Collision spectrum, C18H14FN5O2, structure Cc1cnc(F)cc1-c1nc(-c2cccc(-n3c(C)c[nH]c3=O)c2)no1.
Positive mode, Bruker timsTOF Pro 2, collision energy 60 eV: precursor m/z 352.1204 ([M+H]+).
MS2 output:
83.030: 616 / 90.035: 124 / 110.041: 1000 / 129.046: 53 / 138.036: 124 / 143.061: 32 / 170.072: 74 / 199.075: 48
Collision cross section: 191.4
